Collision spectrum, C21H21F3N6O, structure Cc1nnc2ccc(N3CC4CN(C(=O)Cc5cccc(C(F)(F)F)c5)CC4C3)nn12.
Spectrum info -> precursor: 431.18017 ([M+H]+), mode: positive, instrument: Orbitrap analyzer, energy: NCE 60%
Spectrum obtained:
    44.04926 / 19 [C2H6N+]
    68.04905 / 7 [C4H6N+]
    80.04911 / 8 [C5H6N+]
    82.06473 / 19 [C5H8N+]
    91.05379 / 18 [C7H7+]
    96.08049 / 7 [C6H10N+]
    109.07565 / 15 [C6H9N2+]
    135.06608 / 100 [C6H7N4+]
    141.05061 / 22 [C8H7F2+]
    159.04116 / 70
    162.07710 / 7 [C7H8N5+]
    176.09279 / 15 [C8H10N5+]
    200.09233 / 12 [C10H10N5+]
    202.10840 / 24 [C10H12N5+]
    206.07711 / 6 [C12H10F2N+]
    243.13520 / 10 [C12H15N6+]
    245.15073 / 46 [C12H17N6+]
    257.10817 / 13 [C15H14FN2O+]
    411.17383 / 13 [C21H21F2N6O+]
    431.18053 / 21 [C21H22F3N6O+]
